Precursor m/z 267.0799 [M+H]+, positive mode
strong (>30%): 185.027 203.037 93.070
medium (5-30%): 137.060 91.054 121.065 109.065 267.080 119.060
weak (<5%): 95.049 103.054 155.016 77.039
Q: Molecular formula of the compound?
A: C12H14N2O3S
Q: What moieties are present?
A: methoxy, benzene ring, pyrazole
Q: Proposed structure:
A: COc1ccc(C)cc1S(=O)(=O)n1ccc(C)n1
Q: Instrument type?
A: Orbitrap ID-X
Q: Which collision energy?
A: 20% (normalized)
